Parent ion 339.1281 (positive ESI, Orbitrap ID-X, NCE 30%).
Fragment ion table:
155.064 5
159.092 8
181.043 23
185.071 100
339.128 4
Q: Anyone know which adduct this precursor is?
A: [M+H]+
Q: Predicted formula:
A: C18H18N4OS
Q: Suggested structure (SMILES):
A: O=C(Nc1nc2c(s1)CCCC2)c1cccn1Cc1ccncc1
